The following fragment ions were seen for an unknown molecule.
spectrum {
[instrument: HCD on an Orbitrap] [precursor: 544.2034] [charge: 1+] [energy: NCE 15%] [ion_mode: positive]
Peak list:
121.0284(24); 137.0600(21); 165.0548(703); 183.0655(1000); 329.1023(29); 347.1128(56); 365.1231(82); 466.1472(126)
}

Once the [M+NH4]+ adduct is accounted for, M = 544.2034 - 18.0338 = 526.1696 Da.
Formula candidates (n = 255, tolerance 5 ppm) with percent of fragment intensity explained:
C20H33Cl2FN6O3S 0.0 ppm, 100%
C21H30F4N4O3S2 +0.1 ppm, 100%
C17H30N6O11S +0.5 ppm, 100%
C24H30O13 +1.8 ppm, 99%
Rather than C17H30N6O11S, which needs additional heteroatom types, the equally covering C24H30O13 is selected (+1.8 ppm, RDBE 10).
Here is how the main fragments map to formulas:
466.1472 C22H26O11+, loss of C2H8NO2
365.1231 C18H21O8+, loss of C6H13NO5
347.1128 C18H19O7+, loss of C6H15NO6
183.0655 C9H11O4+, loss of C15H23NO9
165.0548 C9H9O3+, loss of C15H25NO10
Fragment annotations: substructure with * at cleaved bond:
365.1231 *OC1OC=CC2C(OC(=O)c3ccc(OC)c(OC)c3)C3OC3(CO)C12
347.1128 *C1OC=CC2C(OC(=O)c3ccc(OC)c(OC)c3)C3OC3(CO)C12
183.0655 *OC(=O)c1ccc(OC)c(OC)c1
165.0548 *C(=O)c1ccc(OC)c(OC)c1
Identification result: 6-O-Veratroylcatalpol (C24H30O13) with SMILES COc1ccc(C(=O)OC2C3C=COC(OC4OC(CO)C(O)C(O)C4O)C3C3(CO)OC23)cc1OC.
NP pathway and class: Terpenoids > Monoterpenoids > Iridoids monoterpenoids
It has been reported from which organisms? Veronica persica, Veronica kellereri and 3 more
